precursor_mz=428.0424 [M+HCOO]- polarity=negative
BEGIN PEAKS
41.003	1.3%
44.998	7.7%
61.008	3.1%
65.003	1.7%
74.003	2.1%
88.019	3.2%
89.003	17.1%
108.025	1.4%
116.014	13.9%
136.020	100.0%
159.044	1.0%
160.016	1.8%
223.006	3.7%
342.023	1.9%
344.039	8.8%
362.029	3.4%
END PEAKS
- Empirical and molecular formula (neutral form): C17H12F3NO4S
- Formula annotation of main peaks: 116.014 C7H2NO-, 89.003 C6HO-, 88.019 C6H2N-
- functional_groups: sulfone; alcohol; nitrile; benzene ring; aryl fluoride
- Elucidated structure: c1(Oc2ccc(S(C)(=O)=O)c3c2C(F)C(F)C3O)cc(F)cc(C#N)c1
- Compound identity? Belzutifan
- Which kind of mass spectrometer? Orbitrap ID-X, MSn scans merged into one pseudo-MS2
- CE: merged NCE 15/20/40/60
